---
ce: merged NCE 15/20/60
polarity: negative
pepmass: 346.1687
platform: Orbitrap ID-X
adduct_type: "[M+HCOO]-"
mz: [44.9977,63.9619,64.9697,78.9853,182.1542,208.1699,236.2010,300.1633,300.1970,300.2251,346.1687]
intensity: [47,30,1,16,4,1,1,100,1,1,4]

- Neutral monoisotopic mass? 301.1712
- What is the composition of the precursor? C16H28NO5S-
- Give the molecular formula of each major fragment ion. 300.1633 C15H26NO3S-; 78.9853 CH3O2S-; 63.9619 O2S-
- Which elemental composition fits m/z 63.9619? O2S-
- Predicted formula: C15H27NO3S
- Rings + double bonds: 3
- Annotation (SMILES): CCCCC1CCC(C(=O)NC2CCS(=O)(=O)C2)CC1
- Proposed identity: 4-butyl-N-(1,1-dioxidotetrahydro-3-thienyl)cyclohexanecarboxamide
